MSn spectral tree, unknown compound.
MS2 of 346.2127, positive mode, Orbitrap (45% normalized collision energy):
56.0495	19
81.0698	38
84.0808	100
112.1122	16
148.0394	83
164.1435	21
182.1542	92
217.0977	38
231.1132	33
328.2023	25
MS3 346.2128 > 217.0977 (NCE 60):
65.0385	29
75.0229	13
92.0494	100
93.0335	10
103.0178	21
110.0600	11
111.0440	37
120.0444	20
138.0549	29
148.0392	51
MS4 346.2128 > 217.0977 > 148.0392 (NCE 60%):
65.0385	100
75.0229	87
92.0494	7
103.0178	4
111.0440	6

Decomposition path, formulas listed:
C19H28N3O3+ -(C7H15NO)-> C12H13N2O2+ -(C4H7N)-> C8H6NO2+
Precursor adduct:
[M+H]+
Deduce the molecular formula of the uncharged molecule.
C19H27N3O3
Structural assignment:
NC(=O)c1cccc(C(=O)NC2CCN(C3CCCCC3O)CC2)c1
